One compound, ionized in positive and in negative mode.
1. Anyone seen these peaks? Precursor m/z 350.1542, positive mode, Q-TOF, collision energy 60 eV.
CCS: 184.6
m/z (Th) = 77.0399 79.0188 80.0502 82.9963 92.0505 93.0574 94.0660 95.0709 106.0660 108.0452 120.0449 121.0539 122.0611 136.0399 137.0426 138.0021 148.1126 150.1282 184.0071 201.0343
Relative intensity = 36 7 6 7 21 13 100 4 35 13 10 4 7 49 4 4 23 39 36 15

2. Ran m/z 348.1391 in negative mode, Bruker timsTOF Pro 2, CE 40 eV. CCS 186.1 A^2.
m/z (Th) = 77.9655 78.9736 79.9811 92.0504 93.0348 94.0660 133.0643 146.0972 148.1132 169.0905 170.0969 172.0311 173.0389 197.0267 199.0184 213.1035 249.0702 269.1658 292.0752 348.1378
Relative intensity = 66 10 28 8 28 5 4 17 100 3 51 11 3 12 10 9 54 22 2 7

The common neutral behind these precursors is 349.1469 from 350.1542 as [M+H]+, 349.1464 from 348.1391 as [M-H]-.
Q: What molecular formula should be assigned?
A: C17H23N3O3S
Q: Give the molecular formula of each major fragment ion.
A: from the [M+H]+ precursor, 184.0071 C7H6NO3S+, 150.1282 C10H16N+, 106.0660 C7H8N+, 94.0660 C6H8N+, 77.0399 C6H5+
Q: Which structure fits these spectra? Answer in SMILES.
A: CCCCN(C(=O)c1[nH]c(C)c(S(N)(=O)=O)c1C)c1ccccc1
